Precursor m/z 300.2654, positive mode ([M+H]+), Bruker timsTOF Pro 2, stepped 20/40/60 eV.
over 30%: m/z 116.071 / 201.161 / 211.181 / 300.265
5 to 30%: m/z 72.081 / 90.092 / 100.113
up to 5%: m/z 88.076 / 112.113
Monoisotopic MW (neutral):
299.2573
Best-matching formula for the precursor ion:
C16H34N3O2+
Assign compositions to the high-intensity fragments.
211.181 C12H23N2O+, 201.161 C10H21N2O2+, 116.071 C5H10NO2+, 90.092 C4H12NO+, 72.081 C4H10N+
Propose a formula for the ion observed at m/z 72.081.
C4H10N+
Proposed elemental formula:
C16H33N3O2
Top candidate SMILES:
CC(C)C(CNC(=O)N(C)C(C)CO)N1CCCCCC1
